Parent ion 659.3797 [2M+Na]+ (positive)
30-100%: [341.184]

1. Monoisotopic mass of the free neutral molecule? 318.1943
2. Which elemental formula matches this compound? C18H26N2O3
3. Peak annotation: 341.184 C18H26N2NaO3+
4. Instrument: Bruker timsTOF Pro 2
5. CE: 40 eV
6. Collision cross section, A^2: 255.7
